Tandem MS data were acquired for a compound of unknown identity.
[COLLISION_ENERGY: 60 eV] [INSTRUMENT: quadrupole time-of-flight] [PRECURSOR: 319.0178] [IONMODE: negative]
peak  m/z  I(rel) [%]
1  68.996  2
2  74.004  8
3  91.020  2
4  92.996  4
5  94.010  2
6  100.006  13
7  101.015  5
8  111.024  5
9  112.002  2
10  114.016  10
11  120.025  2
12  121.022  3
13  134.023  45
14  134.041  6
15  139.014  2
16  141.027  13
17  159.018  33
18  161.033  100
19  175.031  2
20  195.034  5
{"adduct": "[M-H]-", "neutral_mass": "320.0243", "precursor_ion": "C12H7F4N2O2S-", "fragments": "161.033 C6H4F3N2-; 159.018 C6H2F3N2-; 141.027 C6H3F2N2-", "formula": "C12H8F4N2O2S", "rdbe": "8", "groups": "aniline nitrogen, sulfonamide, benzene ring, pyridine, trifluoromethyl, aryl fluoride", "smiles": "O=S(=O)(Nc1cc(C(F)(F)F)ccn1)c1cccc(F)c1"}
